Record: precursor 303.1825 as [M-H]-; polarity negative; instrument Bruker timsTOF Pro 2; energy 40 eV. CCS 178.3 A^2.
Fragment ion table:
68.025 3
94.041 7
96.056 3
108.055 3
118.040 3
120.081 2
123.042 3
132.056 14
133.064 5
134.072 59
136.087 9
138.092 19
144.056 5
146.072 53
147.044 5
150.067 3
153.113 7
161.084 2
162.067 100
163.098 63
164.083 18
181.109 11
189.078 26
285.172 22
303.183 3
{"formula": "C16H24N4O2", "groups": "amide, alcohol", "smiles": "CC(C(=O)NCC1CC(c2nnc[nH]2)CC1O)=C1CCCC1"}
